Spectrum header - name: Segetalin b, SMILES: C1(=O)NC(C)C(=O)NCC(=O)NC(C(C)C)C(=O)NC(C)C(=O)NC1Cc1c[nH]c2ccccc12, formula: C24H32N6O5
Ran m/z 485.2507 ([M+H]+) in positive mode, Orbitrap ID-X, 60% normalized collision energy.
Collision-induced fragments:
72.081/100% 99.055/22% 129.102/13% 130.065/26% 132.081/23% 144.081/9% 159.092/52% 170.060/9% 171.092/10% 185.107/9% 187.087/17% 230.129/10%
